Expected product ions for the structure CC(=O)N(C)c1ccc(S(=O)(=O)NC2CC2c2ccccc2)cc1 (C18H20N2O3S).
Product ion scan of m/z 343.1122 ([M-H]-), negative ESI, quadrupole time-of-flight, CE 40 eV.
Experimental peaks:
| mass | INTENSITY | ion |
| --- | --- | --- |
| 148.0767 | 999 | C9H10NO- |
| 212.0389 | 229 | C9H10NO3S- |
| 164.0715 | 63 |  |
| 227.0489 | 33 | C9H11N2O3S- |
| 64.9697 | 23 | HO2S- |
| 263.1193 | 22 |  |
